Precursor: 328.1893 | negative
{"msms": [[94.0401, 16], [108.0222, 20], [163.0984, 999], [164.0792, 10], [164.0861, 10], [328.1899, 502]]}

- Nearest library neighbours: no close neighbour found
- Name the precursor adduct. [M-H]-
- Elemental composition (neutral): C16H23N7O
- Can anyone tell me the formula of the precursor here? C16H22N7O-
- Assign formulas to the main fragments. 163.0984 C8H11N4-
- double_bond_equivalents: 9
- SMILES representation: CC(C)(C)n1cc(NC(=O)N2CCN(c3ncccn3)CC2)cn1
- MS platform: Bruker timsTOF Pro 2
- Collision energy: 20 eV
- Collision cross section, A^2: 194.0
